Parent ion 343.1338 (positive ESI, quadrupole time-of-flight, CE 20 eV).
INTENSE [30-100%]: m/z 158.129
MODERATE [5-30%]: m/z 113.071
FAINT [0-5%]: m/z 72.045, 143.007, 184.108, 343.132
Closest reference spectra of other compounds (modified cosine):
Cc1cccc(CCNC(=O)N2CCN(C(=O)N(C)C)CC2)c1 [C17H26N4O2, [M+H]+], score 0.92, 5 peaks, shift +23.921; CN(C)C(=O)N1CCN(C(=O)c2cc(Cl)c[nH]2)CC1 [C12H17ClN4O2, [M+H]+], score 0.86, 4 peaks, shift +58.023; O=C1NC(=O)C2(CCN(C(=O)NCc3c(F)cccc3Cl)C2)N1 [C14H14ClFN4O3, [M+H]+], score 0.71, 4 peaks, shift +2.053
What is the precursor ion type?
[M+H]+
Possible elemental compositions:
C12H21ClF2N4O3 (-1.5 ppm), C15H20ClFN4O2 (+1.9 ppm), C14H28FO2PS2 (+3.8 ppm), C12H26N2O5S2 (-5.2 ppm), C12H24ClFN4O2S (-8.0 ppm); 75 CHNOPSFCl formulas within 10 ppm
Predicted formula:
C15H20ClFN4O2
Identify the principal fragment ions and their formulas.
184.108 C8H14N3O2+, 158.129 C7H16N3O+, 113.071 C5H9N2O+
Please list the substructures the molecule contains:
urea; benzene ring; piperazine; aryl fluoride; aryl chloride
Identify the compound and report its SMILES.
C(=O)(N(C)C)N1CCN(C(=O)NCc2ccc(Cl)cc2F)CC1
